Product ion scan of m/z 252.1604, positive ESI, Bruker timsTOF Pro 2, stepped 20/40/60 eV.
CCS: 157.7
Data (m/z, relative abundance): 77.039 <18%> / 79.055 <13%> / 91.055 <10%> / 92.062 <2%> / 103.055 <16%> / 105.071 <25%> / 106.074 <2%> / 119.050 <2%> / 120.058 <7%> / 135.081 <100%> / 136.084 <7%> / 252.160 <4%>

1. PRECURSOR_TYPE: [M+H]+
2. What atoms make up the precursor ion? C14H22NO3+
3. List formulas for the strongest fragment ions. 135.081 C9H11O+, 120.058 C8H8O+, 105.071 C8H9+, 103.055 C8H7+, 91.055 C7H7+, 79.055 C6H7+, 77.039 C6H5+
4. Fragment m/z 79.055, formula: C6H7+
5. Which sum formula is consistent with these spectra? C14H21NO3
6. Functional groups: carboxylic acid; methoxy; tertiary amine; benzene ring
7. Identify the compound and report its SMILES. CCCN(CCc1ccc(OC)cc1)CC(=O)O
8. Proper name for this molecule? 2-{[2-(4-methoxyphenyl)ethyl](propyl)amino}acetic acid
